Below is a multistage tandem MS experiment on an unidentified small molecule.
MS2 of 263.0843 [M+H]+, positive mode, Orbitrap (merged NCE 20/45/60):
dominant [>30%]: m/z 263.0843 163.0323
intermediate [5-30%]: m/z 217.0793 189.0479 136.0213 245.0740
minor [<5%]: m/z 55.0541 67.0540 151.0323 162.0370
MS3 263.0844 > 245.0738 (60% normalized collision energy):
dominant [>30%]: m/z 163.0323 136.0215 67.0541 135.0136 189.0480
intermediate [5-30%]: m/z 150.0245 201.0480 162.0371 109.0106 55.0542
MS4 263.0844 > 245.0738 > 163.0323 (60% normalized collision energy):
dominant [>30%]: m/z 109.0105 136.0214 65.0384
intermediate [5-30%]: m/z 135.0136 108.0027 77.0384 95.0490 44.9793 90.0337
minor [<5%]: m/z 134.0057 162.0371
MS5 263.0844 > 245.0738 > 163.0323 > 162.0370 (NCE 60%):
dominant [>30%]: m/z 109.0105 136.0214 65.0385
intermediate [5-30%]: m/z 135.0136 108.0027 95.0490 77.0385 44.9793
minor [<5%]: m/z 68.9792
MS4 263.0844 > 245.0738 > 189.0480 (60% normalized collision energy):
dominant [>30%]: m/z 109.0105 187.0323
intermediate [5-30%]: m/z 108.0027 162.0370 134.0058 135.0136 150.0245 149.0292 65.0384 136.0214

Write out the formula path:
C13H15N2O2S+ -(H2O)-> C13H13N2OS+ -(C5H6O)-> C8H7N2S+
C13H15N2O2S+ -(H2O)-> C13H13N2OS+ -(C3H4O)-> C10H9N2S+
Formula: C13H14N2O2S
Name: 1-(1,3-benzothiazol-2-yl)piperidine-4-carboxylic acid
Smiles: O=C(O)C1CCN(c2nc3ccccc3s2)CC1
